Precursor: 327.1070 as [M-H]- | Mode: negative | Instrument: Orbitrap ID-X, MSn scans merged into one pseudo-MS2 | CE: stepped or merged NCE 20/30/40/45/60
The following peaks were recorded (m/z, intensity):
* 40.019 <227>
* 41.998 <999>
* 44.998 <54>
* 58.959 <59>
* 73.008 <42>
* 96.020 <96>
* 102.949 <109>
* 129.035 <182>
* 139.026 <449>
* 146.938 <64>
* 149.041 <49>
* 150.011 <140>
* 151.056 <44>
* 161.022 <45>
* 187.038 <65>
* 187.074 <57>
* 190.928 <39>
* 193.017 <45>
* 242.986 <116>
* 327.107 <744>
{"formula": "C14H15F3N4O2", "smiles": "C(F)(F)(F)c1cccc(C(C)(C)C(=O)NCc2n[nH]c(=O)[nH]2)c1"}
